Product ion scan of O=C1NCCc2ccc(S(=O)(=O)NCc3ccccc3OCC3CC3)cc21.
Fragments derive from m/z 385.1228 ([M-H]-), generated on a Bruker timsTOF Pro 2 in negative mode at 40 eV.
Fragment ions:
210.0231 999
120.0453 872
146.0608 712
225.0342 401
118.0298 225
385.1225 222
93.0345 151
162.0548 44
161.0717 38
63.9633 36
279.0786 33
279.0827 30
173.0745 25
93.0379 25
Collision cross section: 190.9
